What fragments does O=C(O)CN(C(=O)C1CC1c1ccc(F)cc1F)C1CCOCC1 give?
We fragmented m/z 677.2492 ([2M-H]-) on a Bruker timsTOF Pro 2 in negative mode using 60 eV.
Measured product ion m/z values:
Small peaks, <5% at m/z 210.074 [C11H10F2NO-]; 133.046 [C9H6F-].
Mid-size peaks, 5-30% at m/z 190.068 [C11H9FNO-]; 244.115; 189.061; 246.131; 181.047 [C10H7F2O-]; 180.040 [C10H6F2O-].
Big peaks, >30% at m/z 274.126.
Ion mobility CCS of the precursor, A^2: 250.1
